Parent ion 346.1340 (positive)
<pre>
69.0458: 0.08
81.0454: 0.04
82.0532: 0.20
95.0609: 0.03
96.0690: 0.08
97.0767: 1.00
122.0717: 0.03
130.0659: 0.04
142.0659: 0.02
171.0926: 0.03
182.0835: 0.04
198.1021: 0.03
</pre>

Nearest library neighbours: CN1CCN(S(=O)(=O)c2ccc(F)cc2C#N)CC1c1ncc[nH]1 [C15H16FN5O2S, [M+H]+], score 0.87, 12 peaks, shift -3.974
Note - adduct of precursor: [M+H]+
Give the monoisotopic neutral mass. 345.1259
Top-ranked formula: C16H19N5O2S
Any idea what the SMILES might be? Cc1cccc(S(=O)(=O)N2CCN(C)C(c3ncc[nH]3)C2)c1C#N
Instrument: Bruker timsTOF Pro 2
CE: 60 eV
CCS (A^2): 174.3
